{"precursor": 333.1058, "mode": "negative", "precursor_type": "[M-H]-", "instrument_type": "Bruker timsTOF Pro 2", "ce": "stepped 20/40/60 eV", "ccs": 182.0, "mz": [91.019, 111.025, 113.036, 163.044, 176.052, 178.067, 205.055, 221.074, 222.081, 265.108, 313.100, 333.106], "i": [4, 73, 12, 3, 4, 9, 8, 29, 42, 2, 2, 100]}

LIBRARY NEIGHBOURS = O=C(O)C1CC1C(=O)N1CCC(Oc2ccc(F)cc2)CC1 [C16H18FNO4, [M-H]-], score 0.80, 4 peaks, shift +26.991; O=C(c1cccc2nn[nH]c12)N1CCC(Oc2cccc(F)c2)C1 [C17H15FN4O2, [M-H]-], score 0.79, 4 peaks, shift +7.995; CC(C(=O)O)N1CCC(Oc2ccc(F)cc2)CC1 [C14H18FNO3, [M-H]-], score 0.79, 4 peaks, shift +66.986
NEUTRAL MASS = 334.1129
CANDIDATE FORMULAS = C8H18F3N6O3P (+0.2 ppm), C17H16F2N2O3 (+0.5 ppm), C12H19F5N2OS (-2.2 ppm), C9H20F2N4O5S (+2.5 ppm), C16H21ClF2O3 (-4.9 ppm); 77 CHNOPSFCl formulas within 10 ppm
FORMULA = C17H16F2N2O3
FRAGMENTS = 222.081 C11H11FN2O2-, 221.074 C11H10FN2O2-, 205.055 C11H8FNO2-, 178.067 C10H9FNO-, 176.052 C10H7FNO-, 113.036 C4H5N2O2-, 111.025 C6H4FO-, 91.019 C6H3O-
SMILES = c1(C(=O)NC(C)C(N)=O)ccc(F)c(COc2ccc(F)cc2)c1
